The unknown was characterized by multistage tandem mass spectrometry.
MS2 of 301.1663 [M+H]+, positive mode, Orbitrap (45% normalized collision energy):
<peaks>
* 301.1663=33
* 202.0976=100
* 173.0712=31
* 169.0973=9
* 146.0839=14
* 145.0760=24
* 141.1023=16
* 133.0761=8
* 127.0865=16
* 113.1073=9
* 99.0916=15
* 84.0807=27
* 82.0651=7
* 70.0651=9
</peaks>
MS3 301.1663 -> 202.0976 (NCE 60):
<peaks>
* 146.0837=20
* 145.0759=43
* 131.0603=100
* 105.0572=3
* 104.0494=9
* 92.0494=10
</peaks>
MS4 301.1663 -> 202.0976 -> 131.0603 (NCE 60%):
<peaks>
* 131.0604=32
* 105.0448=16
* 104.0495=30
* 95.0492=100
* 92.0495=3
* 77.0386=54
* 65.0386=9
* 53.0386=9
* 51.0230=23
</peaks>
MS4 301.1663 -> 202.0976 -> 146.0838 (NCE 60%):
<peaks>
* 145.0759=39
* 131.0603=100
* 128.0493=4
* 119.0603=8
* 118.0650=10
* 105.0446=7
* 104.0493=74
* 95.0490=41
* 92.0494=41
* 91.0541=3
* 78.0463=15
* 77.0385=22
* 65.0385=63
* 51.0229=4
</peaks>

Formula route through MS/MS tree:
C16H21N4O2+ -(C5H9NO)-> C11H12N3O+ -(C3H5NO)-> C8H7N2+
C16H21N4O2+ -(C5H9NO)-> C11H12N3O+ -(C2H2NO)-> C9H10N2+
Anyone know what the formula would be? C16H20N4O2. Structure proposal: Cc1nc2ccccc2n1CC(=O)N1CC(=O)NCC1(C)C.
